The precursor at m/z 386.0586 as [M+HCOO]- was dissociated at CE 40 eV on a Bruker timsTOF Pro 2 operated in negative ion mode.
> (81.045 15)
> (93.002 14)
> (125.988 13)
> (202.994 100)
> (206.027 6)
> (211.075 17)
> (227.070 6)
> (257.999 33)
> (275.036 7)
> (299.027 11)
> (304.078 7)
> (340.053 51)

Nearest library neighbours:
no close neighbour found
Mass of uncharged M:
341.0601
Formulas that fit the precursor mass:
C14H16ClN3O3S (+0.9 ppm), C11H11N5O8 (-1.1 ppm), C11H17ClFN3O4S (-2.5 ppm), C9H17Cl2N7OS (+3.4 ppm), C9H18F3NO5S2 (+7.5 ppm); 103 CHNOPSFCl formulas within 10 ppm
Elemental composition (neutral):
C14H16ClN3O3S
Precursor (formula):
C15H17ClN3O5S-
Which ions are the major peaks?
340.053 C14H15ClN3O3S-, 257.999 C10H9ClNO3S-, 202.994 C8H8ClO2S-
Groups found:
amide, sulfone, benzene ring, pyrazole, aryl chloride
Which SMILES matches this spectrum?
CCS(=O)(=O)c1cc(Cl)cc(CNC(=O)c2cnn(C)c2)c1
